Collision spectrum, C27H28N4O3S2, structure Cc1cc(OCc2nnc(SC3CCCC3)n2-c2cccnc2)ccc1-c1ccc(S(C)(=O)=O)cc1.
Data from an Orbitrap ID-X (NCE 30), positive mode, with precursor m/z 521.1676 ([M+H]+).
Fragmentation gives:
Large: 191.0386 [C8H7N4S+]
Medium: 133.0635, 150.0121, 192.0464 [C8H8N4S+], 260.1090, 453.1045 [C22H21N4O3S2+]
Small: 259.1012 [C13H15N4S+]
